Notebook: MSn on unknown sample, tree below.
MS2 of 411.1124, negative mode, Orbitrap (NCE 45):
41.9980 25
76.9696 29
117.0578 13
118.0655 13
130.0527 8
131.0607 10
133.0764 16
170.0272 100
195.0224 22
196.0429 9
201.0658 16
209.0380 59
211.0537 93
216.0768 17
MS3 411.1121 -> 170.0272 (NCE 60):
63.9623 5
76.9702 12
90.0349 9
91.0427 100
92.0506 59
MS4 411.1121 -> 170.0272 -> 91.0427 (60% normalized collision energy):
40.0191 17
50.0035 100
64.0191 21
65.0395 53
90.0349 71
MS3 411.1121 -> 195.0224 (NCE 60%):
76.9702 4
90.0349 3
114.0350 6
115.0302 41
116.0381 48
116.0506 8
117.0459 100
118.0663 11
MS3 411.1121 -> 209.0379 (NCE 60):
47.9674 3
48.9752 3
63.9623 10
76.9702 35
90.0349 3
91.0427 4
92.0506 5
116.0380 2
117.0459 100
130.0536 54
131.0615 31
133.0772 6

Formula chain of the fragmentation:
C20H19N4O4S- -(C13H11N3O2)-> C7H8NO2S- -(CH3O2S)-> C6H5N-
C20H19N4O4S- -(C12H12N2O2)-> C8H7N2O2S-
C20H19N4O4S- -(C11H10N2O2)-> C9H9N2O2S-
- So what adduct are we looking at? [M-H]-
- State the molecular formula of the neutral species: C20H20N4O4S
- Write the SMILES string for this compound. CC(=NNC(=O)c1c(-c2ccccc2)noc1C)c1ccc(NS(C)(=O)=O)cc1
- Compound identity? N-(4-{N-[(5-methyl-3-phenyl-4-isoxazolyl)carbonyl]ethanehydrazonoyl}phenyl)methanesulfonamide
